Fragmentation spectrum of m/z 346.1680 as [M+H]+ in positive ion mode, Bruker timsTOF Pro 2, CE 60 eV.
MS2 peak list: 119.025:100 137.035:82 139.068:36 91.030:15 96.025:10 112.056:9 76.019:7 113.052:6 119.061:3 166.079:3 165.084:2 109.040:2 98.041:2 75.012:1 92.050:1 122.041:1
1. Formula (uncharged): C17H20FN5O2
2. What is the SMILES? c1cnc(N2CCN(C(=O)Nc3ccc(OCC)nc3)CC2)c(F)c1
